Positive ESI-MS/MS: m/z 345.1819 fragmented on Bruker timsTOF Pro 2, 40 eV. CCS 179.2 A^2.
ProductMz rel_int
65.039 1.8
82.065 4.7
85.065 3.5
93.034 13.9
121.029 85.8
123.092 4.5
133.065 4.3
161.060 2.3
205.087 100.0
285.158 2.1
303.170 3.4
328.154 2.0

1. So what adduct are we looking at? [M+H]+
2. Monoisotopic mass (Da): 344.1736
3. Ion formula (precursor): C19H25N2O4+
4. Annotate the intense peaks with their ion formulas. 303.170 C17H23N2O3+, 205.087 C12H13O3+, 133.065 C9H9O+, 123.092 C7H11N2+, 121.029 C7H5O2+, 93.034 C6H5O+, 85.065 C5H9O+, 82.065 C5H8N+
5. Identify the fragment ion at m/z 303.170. C17H23N2O3+
6. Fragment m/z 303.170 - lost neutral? C2H2O
7. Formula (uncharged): C19H24N2O4
8. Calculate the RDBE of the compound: 9
9. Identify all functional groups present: amide, lactam, benzene ring, pyrrolidine
10. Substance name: 9-{3-[(oxolan-2-yl)methoxy]benzoyl}-3,9-diazabicyclo[4.2.1]nonan-4-one
11. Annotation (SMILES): O=C1CC2CCC(CN1)N2C(=O)c1cccc(OCC2CCCO2)c1
